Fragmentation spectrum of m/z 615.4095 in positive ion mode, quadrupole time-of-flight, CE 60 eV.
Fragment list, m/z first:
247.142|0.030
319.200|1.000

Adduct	[2M+Na]+
Formula	C16H28N2O3
Groups	amide, lactam, methoxy
Smiles	CCC(C(=O)NC1CC(C)(OC)C1(C)C)N1CCCC1=O
